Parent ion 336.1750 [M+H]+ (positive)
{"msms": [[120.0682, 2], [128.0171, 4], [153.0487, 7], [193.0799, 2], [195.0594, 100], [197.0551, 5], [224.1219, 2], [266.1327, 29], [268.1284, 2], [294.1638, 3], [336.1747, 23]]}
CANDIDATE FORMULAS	C12H20F3N7O (-1.3 ppm), C17H25N3O2S (+2.9 ppm), C12H26ClN7S (+5.5 ppm), C16H24F3NO3 (-9.3 ppm); 35 CHNOPSFCl formulas within 10 ppm
FORMULA	C17H25N3O2S
FRAGMENTS	266.1327 C13H20N3OS+; 195.0594 C9H11N2OS+; 153.0487 C7H9N2S+
SMILES	CC(=O)N(c1nc(CN(CC2CCOC2)C2CC2)cs1)C1CC1
INSTRUMENT	Bruker timsTOF Pro 2
COLLISION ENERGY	20 eV
CCS	175.2
